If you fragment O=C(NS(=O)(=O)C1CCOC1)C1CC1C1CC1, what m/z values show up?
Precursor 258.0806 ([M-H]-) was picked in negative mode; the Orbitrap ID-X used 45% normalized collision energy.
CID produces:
41.9981: 100, 124.0762: 86, 258.0797: 21, 79.9807: 10, 63.9618: 9, 79.9570: 8
